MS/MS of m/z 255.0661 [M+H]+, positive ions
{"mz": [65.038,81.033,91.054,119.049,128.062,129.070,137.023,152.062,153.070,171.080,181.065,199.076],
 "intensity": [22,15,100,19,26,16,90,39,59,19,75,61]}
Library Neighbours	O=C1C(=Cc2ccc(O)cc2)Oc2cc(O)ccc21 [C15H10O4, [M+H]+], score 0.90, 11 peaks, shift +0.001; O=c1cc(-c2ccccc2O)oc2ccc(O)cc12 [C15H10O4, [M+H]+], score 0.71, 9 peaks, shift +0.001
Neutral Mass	254.0579
Formula	C15H10O4
Fragments	119.049 C8H7O+, 65.038 C5H5+
Class	Phenylpropanoids and polyketides > Isoflavonoids > Isoflav-2-enes
Smiles	O=c1c(-c2ccc(O)cc2)coc2cc(O)ccc12
Name	daidzein
Reported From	Glycine max, Trifolium pratense, among others
Instrument	Orbitrap ID-X
Collision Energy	NCE 60
